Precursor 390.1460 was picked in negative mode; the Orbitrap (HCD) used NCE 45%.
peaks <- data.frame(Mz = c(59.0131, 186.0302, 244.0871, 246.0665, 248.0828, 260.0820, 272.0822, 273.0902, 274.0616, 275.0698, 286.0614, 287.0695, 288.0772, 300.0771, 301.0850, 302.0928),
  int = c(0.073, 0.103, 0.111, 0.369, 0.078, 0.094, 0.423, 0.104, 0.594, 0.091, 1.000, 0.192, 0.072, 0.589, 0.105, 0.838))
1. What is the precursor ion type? [M-H]-
2. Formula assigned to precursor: C22H20N3O4-
3. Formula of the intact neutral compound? C22H21N3O4
4. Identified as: Icotinib
5. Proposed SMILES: C#Cc1cccc(Nc2ncnc3cc4c(cc23)OCCOCCOCCO4)c1
